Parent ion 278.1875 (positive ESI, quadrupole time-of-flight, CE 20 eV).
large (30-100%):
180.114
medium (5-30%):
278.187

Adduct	[M+H]+
Formula	C15H23N3O2
Smiles	COC1(c2noc(C34CCCN(CC3)C4)n2)CCCC1
Name	5-[3-(1-methoxycyclopentyl)-1,2,4-oxadiazol-5-yl]-1-azabicyclo[3.2.1]octane
